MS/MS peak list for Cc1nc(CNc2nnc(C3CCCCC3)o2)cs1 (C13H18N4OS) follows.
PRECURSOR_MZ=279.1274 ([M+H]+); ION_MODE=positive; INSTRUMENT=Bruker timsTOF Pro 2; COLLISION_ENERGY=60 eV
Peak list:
67.0544[2]
69.0087[2]
70.9951[100]
77.0387[3]
83.0855[5]
112.0219[40]
Collision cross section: 167.9
